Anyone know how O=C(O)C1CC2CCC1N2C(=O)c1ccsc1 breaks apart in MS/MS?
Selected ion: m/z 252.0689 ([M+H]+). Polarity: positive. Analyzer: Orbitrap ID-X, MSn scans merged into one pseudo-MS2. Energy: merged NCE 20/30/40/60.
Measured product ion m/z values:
44.013 2 CH2NO+
68.049 4 C4H6N+
73.011 4
80.049 5 C5H6N+
81.070 3 C6H9+
82.995 18 C4H3S+
85.011 4 C4H5S+
110.990 100 C5H3OS+
124.075 15 C7H10NO+
128.016 6 C5H6NOS+
234.058 5 C12H12NO2S+
252.069 18 C12H14NO3S+
